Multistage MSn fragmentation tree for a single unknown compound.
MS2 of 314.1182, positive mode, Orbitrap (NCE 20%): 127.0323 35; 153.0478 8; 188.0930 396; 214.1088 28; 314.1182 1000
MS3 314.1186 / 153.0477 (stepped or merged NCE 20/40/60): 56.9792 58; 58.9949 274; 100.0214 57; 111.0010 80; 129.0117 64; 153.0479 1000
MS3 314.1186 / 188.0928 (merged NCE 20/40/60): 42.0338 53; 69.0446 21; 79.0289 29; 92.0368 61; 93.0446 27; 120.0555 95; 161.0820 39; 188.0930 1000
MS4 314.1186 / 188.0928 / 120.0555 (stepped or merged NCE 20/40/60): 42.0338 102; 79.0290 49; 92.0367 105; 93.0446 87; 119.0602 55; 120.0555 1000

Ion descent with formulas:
C14H16N7S+, minus C7H7N5 gives C7H9N2S+
C14H16N7S+, minus C5H6N2S gives C9H10N5+, minus C3H4N2 gives C6H6N3+
Question: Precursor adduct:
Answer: [M+H]+
Question: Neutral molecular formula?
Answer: C14H15N7S
Question: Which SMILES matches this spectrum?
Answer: c1cnn(-c2ccc(N3CCN(c4nccs4)CC3)nn2)c1
Question: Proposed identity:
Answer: 3-(1H-pyrazol-1-yl)-6-[4-(1,3-thiazol-2-yl)piperazin-1-yl]pyridazine
